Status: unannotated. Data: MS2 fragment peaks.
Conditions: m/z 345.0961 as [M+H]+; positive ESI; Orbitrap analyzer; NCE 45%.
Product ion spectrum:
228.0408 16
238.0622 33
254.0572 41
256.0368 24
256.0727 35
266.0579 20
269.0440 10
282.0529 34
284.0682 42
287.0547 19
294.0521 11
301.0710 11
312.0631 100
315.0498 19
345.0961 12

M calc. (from [M+H]+): 345.0961 - 1.0073 = 344.0888 Da
Mass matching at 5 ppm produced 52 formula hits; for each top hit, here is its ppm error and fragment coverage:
C13H17ClN4O5 +0.2 ppm, 94%
C10H20N2O9S -0.4 ppm, 92%
C12H17N4O6P +0.7 ppm, 96%
C11H19ClF2N4O2S +0.9 ppm, 96%
C18H16O7 -2.3 ppm, 97%
Tied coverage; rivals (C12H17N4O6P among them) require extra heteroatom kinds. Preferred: C18H16O7, -2.3 ppm, RDBE 11.
With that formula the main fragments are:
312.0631 C17H12O6+, loss of CH5O
284.0682 C16H12O5+, loss of C2H5O2
282.0529 C16H10O5+, loss of C2H7O2
256.0727 C15H12O4+, loss of C3H5O3
254.0572 C15H10O4+, loss of C3H7O3
NP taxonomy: Polyketides; Polycyclic aromatic polyketides
Which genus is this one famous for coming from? Senna
Which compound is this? Obtusin, C18H16O7, SMILES COc1cc2c(c(O)c1OC)C(=O)c1c(cc(C)c(O)c1OC)C2=O.
